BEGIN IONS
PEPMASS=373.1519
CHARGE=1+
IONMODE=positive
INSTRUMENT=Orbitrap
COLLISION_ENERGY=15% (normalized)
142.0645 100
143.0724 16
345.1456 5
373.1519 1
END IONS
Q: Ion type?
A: [M+H]+
Q: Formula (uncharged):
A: C19H16N8O
Q: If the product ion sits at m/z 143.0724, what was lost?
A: C9H8N7O
Q: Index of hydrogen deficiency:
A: 16
Q: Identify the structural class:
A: Organoheterocyclic compounds > Quinolines and derivatives
Q: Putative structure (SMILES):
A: OCCn1cc(-c2cnc3nnn(Cc4ccc5ncccc5c4)c3n2)cn1
